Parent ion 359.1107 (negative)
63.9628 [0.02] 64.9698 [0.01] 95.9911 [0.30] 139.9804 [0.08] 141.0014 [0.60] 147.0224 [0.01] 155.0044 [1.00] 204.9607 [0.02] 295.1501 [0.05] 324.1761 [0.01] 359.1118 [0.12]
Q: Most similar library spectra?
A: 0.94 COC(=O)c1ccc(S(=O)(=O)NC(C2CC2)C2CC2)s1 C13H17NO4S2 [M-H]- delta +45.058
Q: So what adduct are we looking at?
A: [M-H]-
Q: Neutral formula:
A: C15H24N2O4S2
Q: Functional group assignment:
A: ester; methoxy; tertiary amine; sulfonamide; piperidine; thiophene
Q: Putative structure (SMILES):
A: COC(=O)c1ccc(S(=O)(=O)NC2CCN(C(C)(C)C)CC2)s1
Q: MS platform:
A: Bruker timsTOF Pro 2
Q: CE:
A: 40 eV
Q: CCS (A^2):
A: 191.2
